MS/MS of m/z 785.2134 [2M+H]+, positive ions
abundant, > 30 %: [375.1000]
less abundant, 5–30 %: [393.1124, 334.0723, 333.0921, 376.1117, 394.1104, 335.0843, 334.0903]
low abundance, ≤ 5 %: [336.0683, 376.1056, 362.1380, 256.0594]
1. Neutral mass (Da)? 392.1042
2. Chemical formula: C18H20N2O6S
3. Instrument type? Bruker timsTOF Pro 2
4. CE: 40 eV
5. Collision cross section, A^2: 262.5
